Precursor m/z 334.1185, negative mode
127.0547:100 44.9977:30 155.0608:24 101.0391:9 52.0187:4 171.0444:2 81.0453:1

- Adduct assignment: [M+HCOO]-
- Neutral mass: 289.1215
- What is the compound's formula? C18H15N3O
- Top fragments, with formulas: 155.0608 C10H7N2-
- Name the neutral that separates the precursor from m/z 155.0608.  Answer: C9H9NO3
- Structure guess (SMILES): O=C(NCc1ccccc1)c1cnnc(-c2ccccc2)c1
- Instrument: Orbitrap ID-X
- Which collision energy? NCE 60%
